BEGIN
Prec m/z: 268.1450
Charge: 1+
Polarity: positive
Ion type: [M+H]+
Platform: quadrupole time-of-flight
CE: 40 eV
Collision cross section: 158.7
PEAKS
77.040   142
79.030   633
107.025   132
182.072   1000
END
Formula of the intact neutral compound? C16H17N3O. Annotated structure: O=C(c1cnccn1)N(c1ccccc1)C1CCCC1. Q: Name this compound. N-cyclopentyl-N-phenylpyrazine-2-carboxamide.
